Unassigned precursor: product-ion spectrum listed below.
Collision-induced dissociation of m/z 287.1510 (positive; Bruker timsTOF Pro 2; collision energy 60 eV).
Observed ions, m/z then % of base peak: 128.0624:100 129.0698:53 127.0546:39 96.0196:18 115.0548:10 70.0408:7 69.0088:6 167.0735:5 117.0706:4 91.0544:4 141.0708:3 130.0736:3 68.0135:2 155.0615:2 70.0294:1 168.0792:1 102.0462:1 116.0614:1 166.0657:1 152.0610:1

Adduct [M+H]+ -> M = 287.1510 - 1.0073 = 286.1437 Da
Candidates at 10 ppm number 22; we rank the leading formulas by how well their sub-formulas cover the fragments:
C15H18N4O2 +2.6 ppm, 98%
C8H15FN10O +8.0 ppm, 97%
C12H19FN4O3 -1.4 ppm, 59%
C13H23N2O3P -3.2 ppm, 49%
C12H22N4O2S -9.2 ppm, 18%
In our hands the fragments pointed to C15H18N4O2: +2.6 ppm, RDBE 9.
Peak-by-peak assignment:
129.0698 C10H9+, loss of C5H10N4O2
128.0624 C10H8+, loss of C5H11N4O2
127.0546 C10H7+, loss of C5H12N4O2
117.0706 C9H9+, loss of C6H10N4O2
115.0548 C9H7+, loss of C6H12N4O2
96.0196 C3H2N3O+, loss of C12H17NO
91.0544 C7H7+, loss of C8H12N4O2; benzyl/tropylium
70.0408 C2H4N3+, loss of C13H15NO2
Cleavage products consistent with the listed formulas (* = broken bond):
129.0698 *CC1(*)Cc2ccccc2C1
128.0624 *CC1(*)Cc2ccccc2C1
127.0546 *CC1(*)Cc2ccccc2C1
117.0706 *C1(*)Cc2ccccc2C1
The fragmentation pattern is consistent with CCn1nncc1C(=O)NCC1(O)Cc2ccccc2C1, formula C15H18N4O2.
